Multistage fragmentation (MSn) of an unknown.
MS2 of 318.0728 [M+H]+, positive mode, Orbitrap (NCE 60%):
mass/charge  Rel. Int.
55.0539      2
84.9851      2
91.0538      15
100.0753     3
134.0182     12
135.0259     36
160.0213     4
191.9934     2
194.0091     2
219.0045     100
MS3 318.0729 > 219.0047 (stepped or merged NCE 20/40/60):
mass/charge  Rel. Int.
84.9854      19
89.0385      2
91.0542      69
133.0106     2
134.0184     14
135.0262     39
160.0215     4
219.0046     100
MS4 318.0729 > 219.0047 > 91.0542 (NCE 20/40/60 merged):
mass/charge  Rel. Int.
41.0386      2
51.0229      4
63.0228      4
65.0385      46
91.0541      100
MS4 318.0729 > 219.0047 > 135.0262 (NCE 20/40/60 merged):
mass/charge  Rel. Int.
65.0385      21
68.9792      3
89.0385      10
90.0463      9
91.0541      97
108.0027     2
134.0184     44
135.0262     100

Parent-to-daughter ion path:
C15H16N3OS2+ -(C5H9NO)-> C10H7N2S2+
Question: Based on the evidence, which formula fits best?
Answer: C15H15N3OS2
Question: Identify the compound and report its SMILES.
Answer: O=C(NC(=S)Nc1nc(-c2ccccc2)cs1)C1CCC1
